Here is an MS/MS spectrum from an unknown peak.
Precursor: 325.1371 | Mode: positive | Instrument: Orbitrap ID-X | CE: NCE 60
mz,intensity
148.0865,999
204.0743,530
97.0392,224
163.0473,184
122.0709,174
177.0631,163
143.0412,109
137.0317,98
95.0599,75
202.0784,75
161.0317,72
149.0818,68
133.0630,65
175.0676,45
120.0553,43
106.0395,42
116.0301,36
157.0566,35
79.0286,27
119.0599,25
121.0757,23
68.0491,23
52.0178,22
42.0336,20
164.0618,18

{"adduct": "[M+H]+", "precursor_ion": "C14H16F3N6+", "formula": "C14H15F3N6", "groups": "aniline nitrogen, piperazine, pyrimidine, trifluoromethyl", "smiles": "Cc1nc(N2CCN(c3cnccn3)CC2)cc(C(F)(F)F)n1"}
